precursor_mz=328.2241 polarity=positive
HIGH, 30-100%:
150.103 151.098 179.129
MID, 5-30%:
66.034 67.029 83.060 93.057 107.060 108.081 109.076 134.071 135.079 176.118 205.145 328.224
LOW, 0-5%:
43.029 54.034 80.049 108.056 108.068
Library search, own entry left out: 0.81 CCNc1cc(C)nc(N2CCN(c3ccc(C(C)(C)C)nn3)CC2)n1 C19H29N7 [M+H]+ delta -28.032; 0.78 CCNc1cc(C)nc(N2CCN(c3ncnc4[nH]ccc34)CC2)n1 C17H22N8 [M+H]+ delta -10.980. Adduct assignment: [M+H]+. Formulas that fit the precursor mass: C13H30FN3O5 (-0.4 ppm), C17H25N7 (-1.0 ppm), C9H29N9O2S (+1.0 ppm), C16H29N3O4 (+3.1 ppm); 7 CHNOPSFCl formulas within 5 ppm. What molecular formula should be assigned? C17H25N7. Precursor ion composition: C17H26N7+. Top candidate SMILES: CCNc1cc(C)nc(N2CCN(c3ncc(CC)cn3)CC2)n1. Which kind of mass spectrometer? Orbitrap ID-X, MSn scans merged into one pseudo-MS2. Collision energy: merged NCE 20/40/45/60.
